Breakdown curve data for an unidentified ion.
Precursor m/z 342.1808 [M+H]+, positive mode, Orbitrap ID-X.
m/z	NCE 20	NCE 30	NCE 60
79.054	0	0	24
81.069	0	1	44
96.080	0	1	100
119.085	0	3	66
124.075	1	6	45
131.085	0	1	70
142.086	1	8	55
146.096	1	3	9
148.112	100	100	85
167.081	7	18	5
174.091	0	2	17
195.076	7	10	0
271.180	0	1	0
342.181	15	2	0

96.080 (C6H10N+) becomes the base peak at high energy, while 148.112 (C10H14N+) holds that role at low energy.
What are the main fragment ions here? 195.076 C9H11N2O3+; 174.091 C11H12NO+; 167.081 C8H11N2O2+; 148.112 C10H14N+; 142.086 C7H12NO2+; 131.085 C10H11+; 124.075 C7H10NO+; 119.085 C9H11+. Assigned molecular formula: C19H23N3O3. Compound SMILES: C1CC(C(=O)N2CCc3c(C)cccc3C2)CCC12NC(=O)NC2=O.
